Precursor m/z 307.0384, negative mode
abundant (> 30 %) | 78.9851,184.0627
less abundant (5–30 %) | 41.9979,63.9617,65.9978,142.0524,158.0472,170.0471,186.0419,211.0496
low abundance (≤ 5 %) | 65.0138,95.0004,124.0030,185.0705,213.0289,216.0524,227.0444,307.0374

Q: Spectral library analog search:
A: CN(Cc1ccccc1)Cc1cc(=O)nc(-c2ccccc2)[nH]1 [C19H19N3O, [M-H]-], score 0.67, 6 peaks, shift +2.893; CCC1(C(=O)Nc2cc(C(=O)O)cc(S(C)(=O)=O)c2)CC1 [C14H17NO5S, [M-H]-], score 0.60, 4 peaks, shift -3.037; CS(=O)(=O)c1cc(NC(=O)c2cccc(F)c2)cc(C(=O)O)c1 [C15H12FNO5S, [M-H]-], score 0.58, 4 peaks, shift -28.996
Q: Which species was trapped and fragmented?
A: [M-H]-
Q: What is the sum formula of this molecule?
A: C13H12N2O5S
Q: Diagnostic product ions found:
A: 41.9979 = cyanate
Q: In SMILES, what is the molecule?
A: COC(=O)c1c(S(C)(=O)=O)[nH]c(-c2ccccc2)nc1=O
Q: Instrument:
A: Orbitrap ID-X
Q: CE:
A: 45% (normalized)
